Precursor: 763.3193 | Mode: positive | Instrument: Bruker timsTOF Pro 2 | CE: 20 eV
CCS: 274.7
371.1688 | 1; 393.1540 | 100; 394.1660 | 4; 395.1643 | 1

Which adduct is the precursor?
[2M+Na]+
Deduce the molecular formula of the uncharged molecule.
C19H22N4O4
